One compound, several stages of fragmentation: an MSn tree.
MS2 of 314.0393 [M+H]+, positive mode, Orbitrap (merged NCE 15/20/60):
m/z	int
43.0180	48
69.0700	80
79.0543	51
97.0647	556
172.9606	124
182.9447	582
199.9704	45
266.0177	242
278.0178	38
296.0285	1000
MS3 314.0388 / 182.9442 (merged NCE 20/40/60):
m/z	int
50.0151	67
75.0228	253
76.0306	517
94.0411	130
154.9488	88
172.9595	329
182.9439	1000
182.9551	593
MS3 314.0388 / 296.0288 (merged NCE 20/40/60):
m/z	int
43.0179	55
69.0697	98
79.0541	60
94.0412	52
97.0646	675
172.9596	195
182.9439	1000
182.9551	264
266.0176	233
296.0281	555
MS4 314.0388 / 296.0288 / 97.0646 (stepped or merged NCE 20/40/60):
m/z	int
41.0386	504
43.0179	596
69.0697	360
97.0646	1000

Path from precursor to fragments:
C13H17BrNO3+, minus C6H13NO2 gives C7H4BrO+
C13H17BrNO3+, minus H2O gives C13H15BrNO2+, minus C7H6BrNO gives C6H9O+
Candidate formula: C13H16BrNO3. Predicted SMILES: O=C(NCC1(O)CCOCC1)c1cccc(Br)c1.
